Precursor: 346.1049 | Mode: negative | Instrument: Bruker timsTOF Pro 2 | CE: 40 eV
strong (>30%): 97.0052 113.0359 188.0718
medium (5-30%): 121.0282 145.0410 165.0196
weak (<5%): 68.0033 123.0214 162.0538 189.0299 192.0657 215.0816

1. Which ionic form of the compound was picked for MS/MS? [M-H]-
2. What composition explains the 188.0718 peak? C11H10NO2-
3. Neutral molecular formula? C16H17N3O6
4. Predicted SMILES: COCc1nc(C2COCCN2C(=O)c2cccc(C(=O)O)c2)no1
